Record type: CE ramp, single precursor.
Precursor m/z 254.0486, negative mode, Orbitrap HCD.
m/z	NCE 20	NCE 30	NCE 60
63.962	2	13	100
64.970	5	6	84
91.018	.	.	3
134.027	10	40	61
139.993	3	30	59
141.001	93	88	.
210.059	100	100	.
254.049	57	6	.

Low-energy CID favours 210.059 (C10H12NO2S-), whereas high-energy CID favours 63.962 (O2S-).
1. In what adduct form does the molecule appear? [M-H]-
2. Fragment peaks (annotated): 210.059 C10H12NO2S-, 141.001 C6H5O2S-, 139.993 C6H4O2S-, 134.027 C4H8NO2S-, 64.970 HO2S-, 63.962 O2S-
3. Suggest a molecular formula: C11H13NO4S
4. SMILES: O=C(O)c1ccc(S(=O)(=O)N2CCCC2)cc1
